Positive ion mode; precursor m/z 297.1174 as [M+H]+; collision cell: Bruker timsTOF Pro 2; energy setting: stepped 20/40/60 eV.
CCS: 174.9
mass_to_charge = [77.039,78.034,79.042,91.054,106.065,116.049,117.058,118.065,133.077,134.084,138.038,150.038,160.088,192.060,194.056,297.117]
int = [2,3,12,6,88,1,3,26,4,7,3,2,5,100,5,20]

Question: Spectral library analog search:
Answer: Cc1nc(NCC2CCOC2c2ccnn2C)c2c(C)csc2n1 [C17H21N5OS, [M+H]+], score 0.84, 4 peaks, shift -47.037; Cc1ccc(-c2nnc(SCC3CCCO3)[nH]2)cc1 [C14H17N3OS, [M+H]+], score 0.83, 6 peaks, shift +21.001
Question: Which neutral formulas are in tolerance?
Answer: C16H16N4S (+1.9 ppm), C12H24O4S2 (-5.0 ppm), C13H20N4S2 (-9.5 ppm); 33 CHNOPSFCl formulas within 10 ppm
Question: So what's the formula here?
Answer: C16H16N4S
Question: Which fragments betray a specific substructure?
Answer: 77.039 = phenyl
Question: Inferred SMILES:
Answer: c1cc(-c2nnc(SC(C)c3cccnc3)[nH]2)ccc1C
